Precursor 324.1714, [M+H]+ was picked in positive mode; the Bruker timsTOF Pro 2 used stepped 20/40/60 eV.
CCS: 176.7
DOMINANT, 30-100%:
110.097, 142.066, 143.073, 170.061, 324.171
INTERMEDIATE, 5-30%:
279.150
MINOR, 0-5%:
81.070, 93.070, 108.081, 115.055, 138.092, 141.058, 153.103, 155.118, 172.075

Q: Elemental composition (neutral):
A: C19H21N3O2
Q: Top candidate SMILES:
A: c1ccc2ncccc2c1CC(=O)N1CC2CCCC2(C(N)=O)C1
Q: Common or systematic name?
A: rac-(3aR,6aR)-2-[2-(quinolin-5-yl)acetyl]-octahydrocyclopenta[c]pyrrole-3a-carboxamide
